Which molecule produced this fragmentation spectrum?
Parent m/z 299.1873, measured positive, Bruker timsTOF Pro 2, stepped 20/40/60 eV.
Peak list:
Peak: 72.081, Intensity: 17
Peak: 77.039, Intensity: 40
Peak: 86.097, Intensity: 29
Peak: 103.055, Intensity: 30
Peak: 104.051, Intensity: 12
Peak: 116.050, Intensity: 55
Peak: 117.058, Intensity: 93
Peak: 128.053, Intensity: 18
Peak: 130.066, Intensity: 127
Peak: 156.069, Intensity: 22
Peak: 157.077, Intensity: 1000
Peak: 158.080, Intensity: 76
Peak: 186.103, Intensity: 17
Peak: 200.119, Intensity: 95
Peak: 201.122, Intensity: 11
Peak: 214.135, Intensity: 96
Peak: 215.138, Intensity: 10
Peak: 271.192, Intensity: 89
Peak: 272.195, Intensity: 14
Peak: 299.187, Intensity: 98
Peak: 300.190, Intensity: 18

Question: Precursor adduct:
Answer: [M+H]+
Question: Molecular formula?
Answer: C17H22N4O
Question: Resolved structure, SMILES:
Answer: CCN1CCCN(Cc2ccn(-c3ccccc3)n2)CC1=O
Question: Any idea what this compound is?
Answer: 1-ethyl-4-[(1-phenyl-1H-pyrazol-3-yl)methyl]-1,4-diazepan-2-one
